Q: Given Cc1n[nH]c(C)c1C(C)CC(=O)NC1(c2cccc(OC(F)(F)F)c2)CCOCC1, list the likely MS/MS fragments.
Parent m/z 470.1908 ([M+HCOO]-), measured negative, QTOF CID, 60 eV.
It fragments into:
tall, 30-100%: 84.9914 / 145.0659
medium, 5-30%: 121.0767 / 175.0759 / 132.0452 / 175.0373 / 147.0799 / 174.0920
short, 0-5%: 144.0811 / 216.1029 / 302.1033
Ion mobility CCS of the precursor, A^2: 204.2
